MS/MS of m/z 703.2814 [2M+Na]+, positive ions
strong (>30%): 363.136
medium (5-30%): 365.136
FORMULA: C16H24N2O4S
INSTRUMENT: Bruker timsTOF Pro 2
COLLISION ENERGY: 40 eV
CCS: 245.7
